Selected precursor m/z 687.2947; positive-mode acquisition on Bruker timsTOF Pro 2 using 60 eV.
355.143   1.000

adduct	[2M+Na]+
neutral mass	332.1525
formula	C21H20N2O2
